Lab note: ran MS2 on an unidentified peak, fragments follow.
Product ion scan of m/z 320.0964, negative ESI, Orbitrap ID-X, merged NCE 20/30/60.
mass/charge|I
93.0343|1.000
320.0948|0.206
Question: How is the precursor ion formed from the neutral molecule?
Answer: [M-H]-
Question: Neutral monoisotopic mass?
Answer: 321.1035
Question: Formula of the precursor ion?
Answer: C16H18NO4S-
Question: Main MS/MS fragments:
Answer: 93.0343 C6H5O-
Question: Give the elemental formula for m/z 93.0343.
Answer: C6H5O-
Question: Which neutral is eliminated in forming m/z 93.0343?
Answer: C10H13NO3S
Question: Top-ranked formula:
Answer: C16H19NO4S
Question: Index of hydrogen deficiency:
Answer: 8
Question: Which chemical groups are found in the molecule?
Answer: methoxy; aniline nitrogen; sulfonamide; benzene ring
Question: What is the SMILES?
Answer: COc1ccc(C)cc1NS(=O)(=O)CCOc1ccccc1
